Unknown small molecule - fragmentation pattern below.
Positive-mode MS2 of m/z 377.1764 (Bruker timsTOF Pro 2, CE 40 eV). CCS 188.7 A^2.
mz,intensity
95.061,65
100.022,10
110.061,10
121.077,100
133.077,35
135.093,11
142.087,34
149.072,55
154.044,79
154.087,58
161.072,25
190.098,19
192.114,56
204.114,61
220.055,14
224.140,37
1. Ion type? [M+H]+
2. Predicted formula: C17H24N6O2S
3. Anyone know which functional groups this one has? lactam, methoxy, aniline nitrogen, pyrazole
4. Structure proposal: C(COC)N1C(=O)CC(CNc2nc(C3CC3)ns2)C1c1cnn(C)c1
